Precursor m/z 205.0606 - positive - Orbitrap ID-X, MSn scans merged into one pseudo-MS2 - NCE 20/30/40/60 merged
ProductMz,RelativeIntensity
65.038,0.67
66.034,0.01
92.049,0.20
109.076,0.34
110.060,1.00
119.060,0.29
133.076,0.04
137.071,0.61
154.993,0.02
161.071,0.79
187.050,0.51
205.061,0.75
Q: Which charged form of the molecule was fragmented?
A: [M+H]+
Q: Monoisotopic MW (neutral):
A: 204.0535
Q: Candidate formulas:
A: C8H10F2N2S (+0.2 ppm), C10H8N2O3 (-0.8 ppm), C7H12ClF3O (+2.2 ppm), C6H12F3O2P (+3.1 ppm); 5 CHNOPSFCl formulas within 5 ppm
Q: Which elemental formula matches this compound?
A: C10H8N2O3
Q: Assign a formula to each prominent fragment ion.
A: 187.050 C10H7N2O2+; 161.071 C9H9N2O+; 133.076 C8H9N2+; 119.060 C7H7N2+
Q: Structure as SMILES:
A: Cc1ccc2ncc(C(=O)O)c(=O)n2c1
